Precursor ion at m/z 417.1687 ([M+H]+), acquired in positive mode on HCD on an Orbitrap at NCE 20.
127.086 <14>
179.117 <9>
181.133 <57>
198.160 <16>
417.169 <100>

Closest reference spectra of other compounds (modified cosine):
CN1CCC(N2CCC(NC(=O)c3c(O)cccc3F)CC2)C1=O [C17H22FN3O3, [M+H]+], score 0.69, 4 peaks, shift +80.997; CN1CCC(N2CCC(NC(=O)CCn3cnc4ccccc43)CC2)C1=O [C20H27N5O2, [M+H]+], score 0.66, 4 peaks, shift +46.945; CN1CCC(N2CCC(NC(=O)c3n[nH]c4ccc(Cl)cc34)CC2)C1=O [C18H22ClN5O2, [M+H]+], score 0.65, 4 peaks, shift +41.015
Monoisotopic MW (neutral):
416.1615
So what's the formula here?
C21H25ClN4O3
MS2 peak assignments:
198.160 C10H20N3O+, 181.133 C10H17N2O+, 179.117 C10H15N2O+, 127.086 C6H11N2O+
Q: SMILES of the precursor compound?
CN1CCC(N2CCC(NC(=O)Cc3coc(-c4ccc(Cl)cc4)n3)CC2)C1=O
